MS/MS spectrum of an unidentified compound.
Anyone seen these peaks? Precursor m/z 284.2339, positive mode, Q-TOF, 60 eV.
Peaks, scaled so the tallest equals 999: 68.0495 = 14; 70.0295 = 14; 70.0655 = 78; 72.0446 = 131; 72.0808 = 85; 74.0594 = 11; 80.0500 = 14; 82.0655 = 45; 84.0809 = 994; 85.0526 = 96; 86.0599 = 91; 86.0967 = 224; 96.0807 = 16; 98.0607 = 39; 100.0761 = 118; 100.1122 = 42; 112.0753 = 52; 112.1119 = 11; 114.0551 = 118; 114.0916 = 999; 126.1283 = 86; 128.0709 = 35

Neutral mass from [M+H]+: 284.2339 - 1.0073 = 283.2266 Da.
Note: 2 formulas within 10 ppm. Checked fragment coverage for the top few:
C15H29N3O2 +2.3 ppm, 98%
C8H26FN9O +7.7 ppm, 11%
Fragments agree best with C15H29N3O2, which has 3 rings plus double bonds and a +2.3 ppm error.
Main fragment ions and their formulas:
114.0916 C6H12NO+, loss of C9H18N2O
114.0551 C5H8NO2+, loss of C10H22N2
100.0761 C5H10NO+, loss of C10H20N2O; methylene-morpholinium
86.0967 C5H12N+, loss of C10H18N2O2
85.0526 C4H7NO+, loss of C11H23N2O
84.0809 C5H10N+, loss of C10H20N2O2; tetrahydropyridinium (piperidine type)
72.0446 C3H6NO+, loss of C12H24N2O
Note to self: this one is N1(CC)CCOC(C(=O)NCCN2CCC(C)CC2)C1, C15H29N3O2.
Some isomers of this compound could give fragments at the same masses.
